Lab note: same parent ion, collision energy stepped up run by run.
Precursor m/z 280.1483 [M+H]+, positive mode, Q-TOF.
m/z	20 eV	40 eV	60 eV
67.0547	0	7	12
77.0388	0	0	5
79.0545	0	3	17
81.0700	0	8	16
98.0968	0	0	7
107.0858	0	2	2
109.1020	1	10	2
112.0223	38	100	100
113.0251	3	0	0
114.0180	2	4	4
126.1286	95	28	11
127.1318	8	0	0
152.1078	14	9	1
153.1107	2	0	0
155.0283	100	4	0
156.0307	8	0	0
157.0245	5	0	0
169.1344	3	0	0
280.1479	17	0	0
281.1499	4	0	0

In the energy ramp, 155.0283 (C6H7N2OS+) starts as the base peak and 112.0223 (C5H6NS+) ends as it.
1. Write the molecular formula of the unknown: C14H21N3OS
2. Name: N-[1-(1,3-thiazol-2-yl)ethyl]-7-azaspiro[3.5]nonane-7-carboxamide
3. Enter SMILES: C(=O)(NC(C)c1nccs1)N1CCC2(CCC2)CC1
